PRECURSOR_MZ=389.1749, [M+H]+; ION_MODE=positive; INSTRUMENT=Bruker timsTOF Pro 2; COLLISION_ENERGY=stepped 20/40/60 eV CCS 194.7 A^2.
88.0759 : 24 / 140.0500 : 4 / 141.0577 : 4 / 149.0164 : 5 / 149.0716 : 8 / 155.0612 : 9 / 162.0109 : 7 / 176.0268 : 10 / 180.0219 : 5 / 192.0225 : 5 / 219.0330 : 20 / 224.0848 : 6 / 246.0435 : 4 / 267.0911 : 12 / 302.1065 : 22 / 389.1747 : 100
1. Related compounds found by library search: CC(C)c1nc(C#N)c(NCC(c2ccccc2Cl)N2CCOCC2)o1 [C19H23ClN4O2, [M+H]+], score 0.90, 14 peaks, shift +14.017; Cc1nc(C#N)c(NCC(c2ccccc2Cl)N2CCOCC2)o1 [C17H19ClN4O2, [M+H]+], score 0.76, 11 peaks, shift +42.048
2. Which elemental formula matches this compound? C20H25ClN4O2
3. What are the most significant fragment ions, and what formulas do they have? 302.1065 C16H17ClN3O+; 176.0268 C10H7ClN+; 162.0109 C9H5ClN+; 149.0716 C8H9N2O+; 88.0759 C4H10NO+
4. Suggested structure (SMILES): C1CN(C(CNc2oc(C(C)(C)C)nc2C#N)c2ccccc2Cl)CCO1
5. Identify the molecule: 2-tert-butyl-5-{[2-(2-chlorophenyl)-2-(morpholin-4-yl)ethyl]amino}-1,3-oxazole-4-carbonitrile
